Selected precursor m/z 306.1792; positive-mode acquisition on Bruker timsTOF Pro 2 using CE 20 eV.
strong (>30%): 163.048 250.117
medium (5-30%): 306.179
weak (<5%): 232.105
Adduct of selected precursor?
[M+H]+
Candidate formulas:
C14H22F3N3O (+1.4 ppm), C11H24ClN7O (-3.8 ppm), C9H23N9OS (-8.9 ppm); 15 CHNOPSFCl formulas within 10 ppm
Neutral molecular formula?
C14H22F3N3O
Precursor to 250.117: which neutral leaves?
C4H8
Top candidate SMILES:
n1(CC(F)(F)F)cc(CNC2CC(C)(C)OC2(C)C)cn1
Putative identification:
2,2,5,5-tetramethyl-N-{[1-(2,2,2-trifluoroethyl)-1H-pyrazol-4-yl]methyl}oxolan-3-amine
